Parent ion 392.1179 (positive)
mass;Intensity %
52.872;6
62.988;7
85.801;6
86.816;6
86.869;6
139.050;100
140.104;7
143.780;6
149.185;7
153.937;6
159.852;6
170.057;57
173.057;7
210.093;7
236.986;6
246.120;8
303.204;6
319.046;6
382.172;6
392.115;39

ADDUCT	[M+H]+
FORMULA	C17H18FN5O3S
SMILES	CCn1nccc1N1CCCC(NS(=O)(=O)c2ccc(F)cc2C#N)C1=O
INSTRUMENT	Bruker timsTOF Pro 2
COLLISION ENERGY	stepped 20/40/60 eV
CCS	201.6
